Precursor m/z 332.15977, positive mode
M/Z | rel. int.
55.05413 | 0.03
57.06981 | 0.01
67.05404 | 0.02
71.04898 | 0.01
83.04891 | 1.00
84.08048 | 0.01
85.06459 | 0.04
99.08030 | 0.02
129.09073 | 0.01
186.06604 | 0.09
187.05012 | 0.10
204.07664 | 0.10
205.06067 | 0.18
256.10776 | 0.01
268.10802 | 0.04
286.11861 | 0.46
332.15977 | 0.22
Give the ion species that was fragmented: [M+H]+. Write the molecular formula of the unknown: C17H21N3O4. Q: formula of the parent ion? C17H22N3O4+. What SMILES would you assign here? CCOC1COCCC1NC(=O)c1cccn2c(=O)cc(C)nc12. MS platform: Orbitrap ID-X. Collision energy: NCE 30%.
